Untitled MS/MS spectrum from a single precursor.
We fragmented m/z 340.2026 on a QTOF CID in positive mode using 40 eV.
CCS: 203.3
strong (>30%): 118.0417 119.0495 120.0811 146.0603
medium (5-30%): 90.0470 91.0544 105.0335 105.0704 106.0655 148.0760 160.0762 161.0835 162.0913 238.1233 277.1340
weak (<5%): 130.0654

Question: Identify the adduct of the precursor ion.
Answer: [M+H]+
Question: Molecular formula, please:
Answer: C20H25N3O2
Question: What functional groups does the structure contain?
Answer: amide; tertiary amine; benzene ring
Question: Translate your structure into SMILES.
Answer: CCc1ccccc1NC(=O)CNC(=O)c1ccc(CN(C)C)cc1
Question: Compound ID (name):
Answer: 2-({4-[(dimethylamino)methyl]phenyl}formamido)-N-(2-ethylphenyl)acetamide
